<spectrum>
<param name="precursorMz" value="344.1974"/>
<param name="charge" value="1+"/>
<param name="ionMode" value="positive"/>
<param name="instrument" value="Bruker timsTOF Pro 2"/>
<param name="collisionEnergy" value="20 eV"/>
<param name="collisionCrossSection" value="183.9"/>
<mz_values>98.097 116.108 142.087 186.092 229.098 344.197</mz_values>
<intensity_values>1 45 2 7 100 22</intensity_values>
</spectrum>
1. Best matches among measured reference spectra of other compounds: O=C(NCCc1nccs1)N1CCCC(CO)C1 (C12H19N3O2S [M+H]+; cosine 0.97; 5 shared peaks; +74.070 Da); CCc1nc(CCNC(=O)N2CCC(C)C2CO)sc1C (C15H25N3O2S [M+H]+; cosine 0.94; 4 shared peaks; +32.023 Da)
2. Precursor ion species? [M+H]+
3. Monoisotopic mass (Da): 343.1896
4. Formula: C19H25N3O3
5. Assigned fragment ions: 229.098 C13H13N2O2+; 186.092 C12H12NO+; 116.108 C6H14NO+
6. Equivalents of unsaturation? 9
7. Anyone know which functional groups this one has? alcohol, urea, benzene ring, piperidine
8. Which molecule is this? 3-(hydroxymethyl)-N-{2-[2-(4-methylphenyl)-1,3-oxazol-4-yl]ethyl}piperidine-1-carboxamide
9. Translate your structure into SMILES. Cc1ccc(-c2nc(CCNC(=O)N3CCCC(CO)C3)co2)cc1
